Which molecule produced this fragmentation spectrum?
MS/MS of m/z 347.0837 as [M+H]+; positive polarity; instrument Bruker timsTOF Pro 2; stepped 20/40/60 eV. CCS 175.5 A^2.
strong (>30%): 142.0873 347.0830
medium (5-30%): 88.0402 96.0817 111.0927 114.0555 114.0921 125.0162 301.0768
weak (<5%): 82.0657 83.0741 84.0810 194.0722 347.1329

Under [M+H]+, neutral M equals 347.0837 - 1.0073 = 346.0764 Da.
formula_candidates=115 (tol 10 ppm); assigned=C14H19ClN2O4S; error=+2.9 ppm; rdbe=6
Main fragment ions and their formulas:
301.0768 C13H18ClN2O2S+, loss of formic acid (or H2O + CO) (CH2O2)
142.0873 C7H12NO2+, loss of C7H8ClNO2S
114.0921 C6H12NO+, loss of C8H8ClNO3S
114.0555 C5H8NO2+, loss of C9H12ClNO2S
111.0927 C6H11N2+, loss of C8H9ClO4S
96.0817 C6H10N+, loss of C8H10ClNO4S
88.0402 C3H6NO2+, loss of C11H14ClNO2S
Verdict: Cc1cccc(Cl)c1S(=O)(=O)NC1CCN(CC(=O)O)CC1 (formula C14H19ClN2O4S).
